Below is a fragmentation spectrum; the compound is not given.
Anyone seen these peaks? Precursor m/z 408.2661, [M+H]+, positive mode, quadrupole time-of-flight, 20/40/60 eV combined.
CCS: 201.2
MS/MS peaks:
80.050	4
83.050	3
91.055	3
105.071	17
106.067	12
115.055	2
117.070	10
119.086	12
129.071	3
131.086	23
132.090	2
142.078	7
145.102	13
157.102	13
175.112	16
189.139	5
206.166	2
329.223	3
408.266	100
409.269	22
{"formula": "C25H33N3O2", "name": "4-(2-methylphenyl)-N-{1-[1-(pyridin-4-yl)ethyl]piperidin-4-yl}oxane-4-carboxamide", "smiles": "Cc1ccccc1C1(C(=O)NC2CCN(C(C)c3ccncc3)CC2)CCOCC1"}
